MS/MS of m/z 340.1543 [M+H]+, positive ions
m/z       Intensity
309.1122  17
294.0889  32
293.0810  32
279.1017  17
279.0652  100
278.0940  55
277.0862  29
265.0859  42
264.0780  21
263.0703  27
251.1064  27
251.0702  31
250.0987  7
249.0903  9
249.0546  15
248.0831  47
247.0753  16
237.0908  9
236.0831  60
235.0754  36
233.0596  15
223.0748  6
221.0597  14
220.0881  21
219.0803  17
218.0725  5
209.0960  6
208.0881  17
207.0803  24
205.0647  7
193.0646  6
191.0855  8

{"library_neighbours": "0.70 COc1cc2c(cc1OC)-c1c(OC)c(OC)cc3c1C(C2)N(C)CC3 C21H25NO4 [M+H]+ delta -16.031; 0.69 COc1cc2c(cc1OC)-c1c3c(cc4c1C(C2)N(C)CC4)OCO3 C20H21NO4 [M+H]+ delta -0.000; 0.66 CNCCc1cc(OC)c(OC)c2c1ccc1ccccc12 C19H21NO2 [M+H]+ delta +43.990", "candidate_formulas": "C20H21NO4 (-0.1 ppm), C13H21N7O2S (-2.1 ppm), C15H30ClNOS2 (+3.8 ppm), C21H22FNS (+3.9 ppm); 24 CHNOPSFCl formulas within 5 ppm", "formula": "C20H21NO4", "precursor_ion": "C20H22NO4+", "fragments": "294.0889 C18H14O4+; 293.0810 C18H13O4+; 279.0652 C17H11O4+; 278.0940 C18H14O3+; 265.0859 C17H13O3+; 248.0831 C17H12O2+; 236.0831 C16H12O2+; 235.0754 C16H11O2+", "class": "Alkaloids and derivatives / Aporphines", "smiles": "COc1ccc2c(c1OC)CC1c3c(cc4c(c3-2)OCO4)CCN1C", "name": "Crebanine", "instrument": "Orbitrap ID-X", "collision_energy": "NCE 60%"}
